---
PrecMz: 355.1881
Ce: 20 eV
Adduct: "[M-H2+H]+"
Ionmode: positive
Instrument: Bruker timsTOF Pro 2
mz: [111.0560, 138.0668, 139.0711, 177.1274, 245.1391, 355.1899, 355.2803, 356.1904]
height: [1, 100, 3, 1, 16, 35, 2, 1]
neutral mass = 356.1961
precursor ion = C18H23N6O2+
formula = C18H24N6O2
groups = amide, pyrrolidine
smiles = O=C(c1nn(CC)nc1C)N1CC2CCCC2(c2nnc(C3CC3)o2)C1
